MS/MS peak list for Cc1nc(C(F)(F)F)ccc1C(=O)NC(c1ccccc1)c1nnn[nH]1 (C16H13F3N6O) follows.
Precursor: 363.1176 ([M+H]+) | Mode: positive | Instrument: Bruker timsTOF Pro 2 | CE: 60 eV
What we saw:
160.0374|100.0
140.0312|57.2
110.0407|18.7
188.0321|14.9
133.0266|12.6
113.0207|10.4
157.0577|9.2
168.0258|8.9
91.0422|6.9
120.0246|6.1
106.0652|4.4
235.0872|4.2
285.0843|4.1
242.0783|3.9
209.0533|3.8
148.0306|3.7
Collision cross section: 186.8
